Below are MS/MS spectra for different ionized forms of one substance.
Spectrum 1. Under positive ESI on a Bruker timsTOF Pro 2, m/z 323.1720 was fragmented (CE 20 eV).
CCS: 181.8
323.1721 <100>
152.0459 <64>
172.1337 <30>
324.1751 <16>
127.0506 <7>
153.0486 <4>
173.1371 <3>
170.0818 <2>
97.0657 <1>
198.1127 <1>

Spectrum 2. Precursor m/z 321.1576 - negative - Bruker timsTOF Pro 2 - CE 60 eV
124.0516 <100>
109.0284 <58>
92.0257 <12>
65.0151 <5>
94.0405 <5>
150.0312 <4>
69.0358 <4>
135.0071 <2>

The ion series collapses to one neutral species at 322.1647 from 323.1720 as [M+H]+, 322.1649 from 321.1576 as [M-H]-.
Q: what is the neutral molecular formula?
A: C15H22N4O4
Q: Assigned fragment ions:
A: from the [M+H]+ precursor, 172.1337 C9H18NO2+; 152.0459 C6H6N3O2+; 127.0506 C5H7N2O2+
Q: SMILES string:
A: COc1nccc(NC(=O)N2CC(C)OC3(CCOCC3)C2)n1
